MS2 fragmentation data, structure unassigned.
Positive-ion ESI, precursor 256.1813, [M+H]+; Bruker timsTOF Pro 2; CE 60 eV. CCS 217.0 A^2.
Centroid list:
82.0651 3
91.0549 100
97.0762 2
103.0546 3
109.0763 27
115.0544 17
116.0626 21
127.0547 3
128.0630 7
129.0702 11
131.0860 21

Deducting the [M+H]+ adduct from the precursor gives 256.1813 - 1.0073 = 255.1740 Da.
Note: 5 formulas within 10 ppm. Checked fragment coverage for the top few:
C16H21N3 +1.9 ppm, 100%
C13H22FN3O -2.6 ppm, 71%
C6H19F2N9 +3.4 ppm, 18%
C15H26ClN -5.3 ppm, 2%
C10H23F2N3O2 -7.1 ppm, 3%
Going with C16H21N3 here - most fragments fit it, +1.9 ppm off, RDBE 8.
Candidate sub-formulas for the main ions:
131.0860 C10H11+, loss of C6H11N3
129.0702 C10H9+, loss of C6H13N3
128.0630 C10H8+, loss of C6H14N3
116.0626 C9H8+, loss of C7H14N3
115.0544 C9H7+, loss of C7H15N3
109.0763 C6H9N2+, loss of C10H13N
103.0546 C8H7+, loss of C8H15N3
91.0549 C7H7+, loss of C9H15N3; benzyl/tropylium
82.0651 C5H8N+, loss of C11H14N2
Suggested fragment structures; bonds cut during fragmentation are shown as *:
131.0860 *C1CCCc2ccccc21
129.0702 *C1CCCc2ccccc21
116.0626 *CCCc1ccccc1*
115.0544 *CCCc1ccccc1*
Identified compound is N-[(3,5-dimethyl-1H-pyrazol-4-yl)methyl]-1,2,3,4-tetrahydronaphthalen-1-amine; C16H21N3; Cc1n[nH]c(C)c1CNC1CCCc2ccccc21
